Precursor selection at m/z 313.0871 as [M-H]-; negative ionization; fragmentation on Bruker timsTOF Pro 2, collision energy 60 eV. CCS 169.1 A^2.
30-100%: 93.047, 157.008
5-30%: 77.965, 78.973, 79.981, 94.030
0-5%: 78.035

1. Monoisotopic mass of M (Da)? 314.0936
2. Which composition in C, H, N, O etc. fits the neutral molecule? C13H18N2O5S
3. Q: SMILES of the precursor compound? c1cncc(S(=O)(=O)NCC(C(=O)O)C2CCOCC2)c1
4. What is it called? 2-(oxan-4-yl)-3-(pyridine-3-sulfonamido)propanoic acid
